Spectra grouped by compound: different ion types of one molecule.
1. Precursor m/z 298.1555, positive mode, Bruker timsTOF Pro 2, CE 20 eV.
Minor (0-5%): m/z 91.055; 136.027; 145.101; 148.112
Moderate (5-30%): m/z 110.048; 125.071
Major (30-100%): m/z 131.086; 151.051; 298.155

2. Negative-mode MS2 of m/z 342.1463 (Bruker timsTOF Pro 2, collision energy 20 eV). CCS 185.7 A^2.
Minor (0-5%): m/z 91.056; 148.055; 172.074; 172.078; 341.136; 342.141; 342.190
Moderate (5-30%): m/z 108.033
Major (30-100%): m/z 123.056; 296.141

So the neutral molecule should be 297.1482 from 298.1555 as [M+H]+; 297.1481 from 342.1463 as [M+HCOO]-.
1. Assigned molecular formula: C17H19N3O2
2. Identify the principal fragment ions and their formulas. from the [M+H]+ precursor, 151.051 C7H7N2O2+; 148.112 C10H14N+; 131.086 C10H11+; 125.071 C6H9N2O+; 110.048 C5H6N2O+
3. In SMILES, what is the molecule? c1ccnc(OC)c1NC(=O)NC(c1ccccc1)C1CC1
